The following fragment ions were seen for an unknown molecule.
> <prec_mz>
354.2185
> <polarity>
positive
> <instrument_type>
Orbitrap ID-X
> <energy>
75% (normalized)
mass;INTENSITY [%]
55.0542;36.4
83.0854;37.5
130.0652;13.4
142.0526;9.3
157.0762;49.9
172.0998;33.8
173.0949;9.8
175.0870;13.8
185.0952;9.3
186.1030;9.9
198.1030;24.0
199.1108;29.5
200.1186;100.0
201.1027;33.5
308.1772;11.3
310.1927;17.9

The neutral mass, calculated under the [M+H]+ assumption, is 354.2185 - 1.0073 = 353.2112 Da.
How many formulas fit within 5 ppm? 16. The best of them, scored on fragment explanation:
C14H27N9S +0.6 ppm, 84%
C21H27N3O2 +2.5 ppm, 100%
C11H25F2N9O2 +3.7 ppm, 69%
Discriminating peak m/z 201.1027: C21H27N3O2 explains as C12H13N2O+; C14H27N9S has no candidate.
The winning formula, C21H27N3O2, shows a +2.5 ppm deviation and RDBE 10.
Fragment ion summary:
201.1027 C12H13N2O+, loss of C9H15NO
200.1186 C12H14N3+, loss of C9H14O2
198.1030 C12H12N3+, loss of C9H16O2
172.0998 C11H12N2+, loss of C10H16NO2
157.0762 C10H9N2+, loss of C11H19NO2
83.0854 C6H11+, loss of C15H17N3O2
55.0542 C4H7+, loss of C17H21N3O2
Fragment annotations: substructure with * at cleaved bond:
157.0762 *Nc1ccc2nc(*)cc(C)c2c1
83.0854 *C1CCCCC1
Match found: C21H27N3O2 / Cc1cc(N2CCOCC2)nc2ccc(NC(=O)C3CCCCC3)cc12
What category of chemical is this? Quinolines and derivatives / Aminoquinolines and derivatives
